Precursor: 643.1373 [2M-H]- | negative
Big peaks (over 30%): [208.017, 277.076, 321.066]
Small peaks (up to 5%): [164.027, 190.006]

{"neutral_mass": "322.0720", "formula": "C15H15ClN2O4", "smiles": "O=C(O)C1COCCN1C(=O)Cn1ccc2ccc(Cl)cc21", "instrument": "Bruker timsTOF Pro 2", "collision_energy": "40 eV", "ccs": "244.8"}
